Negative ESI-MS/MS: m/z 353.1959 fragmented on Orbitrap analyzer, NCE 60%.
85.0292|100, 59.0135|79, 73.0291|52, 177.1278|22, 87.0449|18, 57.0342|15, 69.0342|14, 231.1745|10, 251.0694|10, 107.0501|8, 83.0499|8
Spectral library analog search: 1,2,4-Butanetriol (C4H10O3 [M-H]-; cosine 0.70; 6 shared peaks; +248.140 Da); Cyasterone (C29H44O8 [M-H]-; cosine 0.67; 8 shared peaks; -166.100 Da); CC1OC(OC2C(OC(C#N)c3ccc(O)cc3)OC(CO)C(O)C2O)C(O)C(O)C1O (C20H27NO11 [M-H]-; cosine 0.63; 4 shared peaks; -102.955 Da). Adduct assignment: [M-H]-. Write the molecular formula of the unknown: C19H30O6. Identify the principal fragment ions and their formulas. 231.1745 C16H23O-; 177.1278 C12H17O-; 87.0449 C4H7O2-; 85.0292 C4H5O2-; 73.0291 C3H5O2-; 69.0342 C4H5O-; 59.0135 C2H3O2-; 57.0342 C3H5O-. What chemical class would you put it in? Organic acids and derivatives > Carboxylic acids and derivatives > Dicarboxylic acids and derivatives. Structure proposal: CC(=O)OC1C(O)C(C)(O)C(C=CC(=O)O)C2(C)CCCC(C)(C)C12.
